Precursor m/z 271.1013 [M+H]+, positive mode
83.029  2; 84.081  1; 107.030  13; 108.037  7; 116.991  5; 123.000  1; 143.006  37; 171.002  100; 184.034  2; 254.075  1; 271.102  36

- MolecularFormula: C13H16ClFN2O
- Report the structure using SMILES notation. Cc1cc(C(=O)N2CCC(CN)C2)c(Cl)cc1F
- MS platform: Bruker timsTOF Pro 2
- Which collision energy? 20/40/60 eV combined
- CCS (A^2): 160.7
